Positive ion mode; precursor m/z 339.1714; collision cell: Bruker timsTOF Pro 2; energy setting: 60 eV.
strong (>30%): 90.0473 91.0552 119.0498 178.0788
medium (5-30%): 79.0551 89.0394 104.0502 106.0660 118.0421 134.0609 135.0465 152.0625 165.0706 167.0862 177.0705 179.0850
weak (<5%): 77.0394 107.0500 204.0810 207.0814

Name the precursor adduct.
[M+H]+
Which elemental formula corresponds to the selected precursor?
C20H23N2O3+
Formula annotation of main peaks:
119.0498 C8H7O+, 91.0552 C7H7+, 90.0473 C7H6+
Give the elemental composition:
C20H22N2O3
2D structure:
O=C(NC(C(=O)O)c1ccccc1)c1cccc(CN2CCCC2)c1
Name:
(2S)-2-phenyl-2-({3-[(pyrrolidin-1-yl)methyl]phenyl}formamido)acetic acid
